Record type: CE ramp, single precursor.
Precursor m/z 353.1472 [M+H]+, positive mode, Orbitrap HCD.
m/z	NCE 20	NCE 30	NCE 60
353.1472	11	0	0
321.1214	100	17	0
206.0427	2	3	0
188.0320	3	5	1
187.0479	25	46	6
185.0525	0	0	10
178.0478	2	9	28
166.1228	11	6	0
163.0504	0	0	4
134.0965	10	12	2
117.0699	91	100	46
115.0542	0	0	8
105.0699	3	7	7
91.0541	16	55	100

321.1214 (C17H16F3N2O+) dominates at low energy and 91.0541 (C7H7+) at high energy.
{"formula": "C18H19F3N2O2", "smiles": "COCC(Cc1ccccc1)NC(=O)Cc1cccc(C(F)(F)F)n1"}
